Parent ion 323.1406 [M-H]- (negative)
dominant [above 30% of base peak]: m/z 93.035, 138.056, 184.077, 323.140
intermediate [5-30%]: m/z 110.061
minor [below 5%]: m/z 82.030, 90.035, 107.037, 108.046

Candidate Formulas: C14H23F3N2OS (-1.4 ppm), C19H20N2O3 (+1.5 ppm), C14H21ClN6O (+4.1 ppm); 42 CHNOPSFCl formulas within 10 ppm
Formula: C19H20N2O3
Precursor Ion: C19H19N2O3-
Groups: amide; lactam; benzene ring
Smiles: O=C(CCC1CCC(=O)N1)Nc1cccc(Oc2ccccc2)c1
Instrument: Bruker timsTOF Pro 2
Collision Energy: stepped 20/40/60 eV
Ccs: 186.3
